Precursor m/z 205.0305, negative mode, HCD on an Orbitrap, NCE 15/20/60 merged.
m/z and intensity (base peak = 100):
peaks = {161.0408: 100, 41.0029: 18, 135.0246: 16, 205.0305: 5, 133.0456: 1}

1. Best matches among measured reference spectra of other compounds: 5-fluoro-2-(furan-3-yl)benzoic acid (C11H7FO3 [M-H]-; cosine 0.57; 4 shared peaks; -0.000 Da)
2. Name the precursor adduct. [M-H]-
3. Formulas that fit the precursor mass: C8H12Cl2N2 (+0.1 ppm), C11H7FO3 (-0.7 ppm), C7H6N6S (+1.5 ppm), C5H8FN4O2P (+4.3 ppm), C14H6O2 (+4.8 ppm); 7 CHNOPSFCl formulas within 5 ppm
4. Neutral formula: C11H7FO3
5. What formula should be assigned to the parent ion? C11H6FO3-
6. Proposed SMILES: OC(=O)c1occc1-c1ccc(F)cc1
